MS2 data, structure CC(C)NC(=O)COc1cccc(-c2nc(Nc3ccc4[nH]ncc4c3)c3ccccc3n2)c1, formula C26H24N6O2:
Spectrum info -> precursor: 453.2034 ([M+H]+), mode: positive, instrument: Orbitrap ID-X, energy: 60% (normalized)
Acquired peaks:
{"ms2": [[193.076, 0.05], [205.076, 0.11], [206.084, 0.06], [208.087, 0.04], [221.071, 0.21], [296.118, 0.05], [308.117, 0.04], [324.124, 0.37], [325.132, 1.00], [326.130, 0.03], [336.122, 0.05], [338.138, 0.19], [352.119, 0.06], [353.127, 0.08], [354.135, 0.11], [366.134, 0.10]]}
